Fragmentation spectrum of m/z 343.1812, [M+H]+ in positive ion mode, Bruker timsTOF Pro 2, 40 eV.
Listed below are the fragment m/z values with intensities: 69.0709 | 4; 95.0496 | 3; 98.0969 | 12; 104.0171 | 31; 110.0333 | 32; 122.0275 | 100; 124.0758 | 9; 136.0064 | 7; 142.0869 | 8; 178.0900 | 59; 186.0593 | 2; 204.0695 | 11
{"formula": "C15H26N4O3S", "smiles": "CC(C)(C)n1cc(NC(=O)N2CCC(C)(C)S(=O)(=O)CC2)cn1"}
